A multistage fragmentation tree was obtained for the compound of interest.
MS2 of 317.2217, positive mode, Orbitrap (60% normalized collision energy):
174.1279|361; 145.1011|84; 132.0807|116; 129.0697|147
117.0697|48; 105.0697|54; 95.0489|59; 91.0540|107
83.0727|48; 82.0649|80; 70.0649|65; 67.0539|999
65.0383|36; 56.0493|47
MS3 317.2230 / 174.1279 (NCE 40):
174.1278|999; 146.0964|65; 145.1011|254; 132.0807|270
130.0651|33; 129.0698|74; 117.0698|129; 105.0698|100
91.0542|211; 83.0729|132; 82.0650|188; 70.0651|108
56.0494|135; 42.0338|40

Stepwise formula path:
C19H29N2O2+, minus C7H13NO2 gives C12H16N+
Anyone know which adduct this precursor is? [M+H]+. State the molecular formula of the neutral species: C19H28N2O2. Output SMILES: COC1CCCC1C(=O)N1CCC(CN)(c2ccccc2)CC1.
